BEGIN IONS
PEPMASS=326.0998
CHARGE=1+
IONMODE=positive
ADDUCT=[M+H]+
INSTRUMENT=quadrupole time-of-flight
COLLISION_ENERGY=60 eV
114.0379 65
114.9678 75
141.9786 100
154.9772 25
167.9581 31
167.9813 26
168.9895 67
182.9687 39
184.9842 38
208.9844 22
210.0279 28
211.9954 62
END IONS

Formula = C14H19N3O2S2
Groups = amide, alcohol, aniline nitrogen, pyrrolidine, thiophene, thiazole
Name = N-(1-hydroxybutan-2-yl)-2-(pyrrolidin-1-yl)thieno[2,3-d][1,3]thiazole-5-carboxamide
Smiles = CCC(CO)NC(=O)c1cc2sc(N3CCCC3)nc2s1
